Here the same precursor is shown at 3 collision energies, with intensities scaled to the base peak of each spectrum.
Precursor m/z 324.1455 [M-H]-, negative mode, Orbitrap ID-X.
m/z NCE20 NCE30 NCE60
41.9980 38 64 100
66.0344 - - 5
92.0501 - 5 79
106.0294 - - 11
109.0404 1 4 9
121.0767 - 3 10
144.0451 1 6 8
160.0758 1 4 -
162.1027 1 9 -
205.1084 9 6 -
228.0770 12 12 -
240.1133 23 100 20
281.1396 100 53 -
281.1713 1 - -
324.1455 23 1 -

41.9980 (CNO-) becomes the base peak at high energy, while 281.1396 (C16H17N4O-) holds that role at low energy.
Q: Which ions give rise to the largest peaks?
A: 281.1396 C16H17N4O-, 228.0770 C12H10N3O2-, 92.0501 C6H6N-, 41.9980 CNO-
Q: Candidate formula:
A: C17H19N5O2
Q: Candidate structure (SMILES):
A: c1(C2NC(=O)NC(C)=C2C(=O)Nc2ccccc2)cn(C)nc1C
